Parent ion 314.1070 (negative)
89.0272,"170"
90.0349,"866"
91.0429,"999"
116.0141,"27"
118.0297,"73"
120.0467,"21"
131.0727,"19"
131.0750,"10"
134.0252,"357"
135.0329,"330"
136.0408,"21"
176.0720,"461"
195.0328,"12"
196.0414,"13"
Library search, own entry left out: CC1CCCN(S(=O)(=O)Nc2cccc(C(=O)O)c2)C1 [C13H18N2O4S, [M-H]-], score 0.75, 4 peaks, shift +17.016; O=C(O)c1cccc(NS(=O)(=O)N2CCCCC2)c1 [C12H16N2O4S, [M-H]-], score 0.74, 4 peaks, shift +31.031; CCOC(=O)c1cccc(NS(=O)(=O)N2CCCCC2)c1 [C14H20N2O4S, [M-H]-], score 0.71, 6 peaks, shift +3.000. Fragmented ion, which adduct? [M-H]-. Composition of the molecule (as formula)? C14H21NO5S. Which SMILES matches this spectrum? CCCOC(=O)c1ccc(NS(=O)(=O)CC(C)OC)cc1. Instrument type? Bruker timsTOF Pro 2. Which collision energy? 60 eV. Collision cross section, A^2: 178.4.
